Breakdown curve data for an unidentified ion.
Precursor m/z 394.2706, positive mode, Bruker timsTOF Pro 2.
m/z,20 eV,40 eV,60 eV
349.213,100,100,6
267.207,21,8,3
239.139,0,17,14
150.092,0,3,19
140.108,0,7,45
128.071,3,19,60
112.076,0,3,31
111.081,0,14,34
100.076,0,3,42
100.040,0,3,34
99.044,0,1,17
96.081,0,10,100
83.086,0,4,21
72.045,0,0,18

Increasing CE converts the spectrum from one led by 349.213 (C19H29N2O4+) to one led by 96.081 (C6H10N+).
1. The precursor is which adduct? [M+H]+
2. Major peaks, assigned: 349.213 C19H29N2O4+, 267.207 C15H27N2O2+, 239.139 C12H19N2O3+, 150.092 C9H12NO+, 140.108 C8H14NO+, 128.071 C6H10NO2+, 112.076 C6H10NO+, 111.081 C7H11O+
3. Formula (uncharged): C21H35N3O4
4. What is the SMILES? CCCC1CC1C(=O)N1CCOC2(CCN(C(=O)CCC(=O)NCC)CC2)C1
5. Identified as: rac-N-ethyl-4-oxo-4-{4-[(1R,2R)-2-propylcyclopropanecarbonyl]-1-oxa-4,9-diazaspiro[5.5]undecan-9-yl}butanamide
